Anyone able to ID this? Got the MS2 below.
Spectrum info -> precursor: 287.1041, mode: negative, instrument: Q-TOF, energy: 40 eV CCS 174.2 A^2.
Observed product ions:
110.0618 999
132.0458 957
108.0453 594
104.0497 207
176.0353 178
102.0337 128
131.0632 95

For [M-H]- the neutral molecule weighs 287.1041 + 1.0073 = 288.1114.
10 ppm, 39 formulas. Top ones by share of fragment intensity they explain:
C8H16N8O2S -1.1 ppm, 100%
C15H16N2O4 +1.3 ppm, 100%
C10H17ClN6O2 +4.3 ppm, 100%
C9H17N6O3P +4.9 ppm, 100%
C8H13FN8O3 +6.6 ppm, 100%
Parsimony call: C15H16N2O4 (+1.3 ppm, RDBE 9) beats C8H16N8O2S, which covers the fragments equally but needs more heteroatom kinds.
Sub-formulas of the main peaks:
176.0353 C9H6NO3-, loss of C6H9NO
132.0458 C8H6NO-, loss of C7H9NO3
131.0632 C8H7N2-, loss of C7H8O4
110.0618 C6H8NO-, loss of C9H7NO3
108.0453 C6H6NO-, loss of C9H9NO3
104.0497 C7H6N-, loss of C8H9NO4
102.0337 C7H4N-, loss of C8H11NO4
Substructures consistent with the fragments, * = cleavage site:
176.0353 *C(=O)NCc1cccc(C(=O)O)c1
110.0618 *C1(C#N)CCOCC1
108.0453 *C1(C#N)CCOCC1
104.0497 *NCc1cccc(*)c1
Our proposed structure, N#CC1(C(=O)NCc2cccc(C(=O)O)c2)CCOCC1, matches the formula C15H16N2O4.
